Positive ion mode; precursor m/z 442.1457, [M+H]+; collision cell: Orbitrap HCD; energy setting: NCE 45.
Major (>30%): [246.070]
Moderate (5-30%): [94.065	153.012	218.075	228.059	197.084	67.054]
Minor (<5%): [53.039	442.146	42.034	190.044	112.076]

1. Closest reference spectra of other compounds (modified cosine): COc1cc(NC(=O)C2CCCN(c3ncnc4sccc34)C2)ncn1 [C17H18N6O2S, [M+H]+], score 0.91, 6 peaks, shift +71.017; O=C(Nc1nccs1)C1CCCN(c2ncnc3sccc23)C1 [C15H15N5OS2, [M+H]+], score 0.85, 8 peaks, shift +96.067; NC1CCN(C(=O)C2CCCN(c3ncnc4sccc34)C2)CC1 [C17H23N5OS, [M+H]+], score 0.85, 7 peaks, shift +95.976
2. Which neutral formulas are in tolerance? C14H25ClF5N5OS (-1.0 ppm), C22H24ClN5OS (-1.3 ppm), C14H23Cl2F2N9O (+3.1 ppm), C14H22ClF6N5O2 (+4.1 ppm), C17H19ClF3N9 (-4.5 ppm); 110 CHNOPSFCl formulas within 5 ppm
3. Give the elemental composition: C22H24ClN5OS
4. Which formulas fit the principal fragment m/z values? 246.070 C12H12N3OS+; 228.059 C12H10N3S+; 218.075 C11H12N3S+; 197.084 C10H14ClN2+; 94.065 C6H8N+
5. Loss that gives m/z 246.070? C10H13ClN2
6. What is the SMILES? O=C(C1CCCN(c2nc3cccnc3s2)C1)N1CCN(c2cccc(Cl)c2)CC1
7. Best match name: 1-(3-CHLOROPHENYL)-4-(1-{[1,3]THIAZOLO[5,4-B]PYRIDIN-2-YL}PIPERIDINE-3-CARBONYL)PIPERAZINE
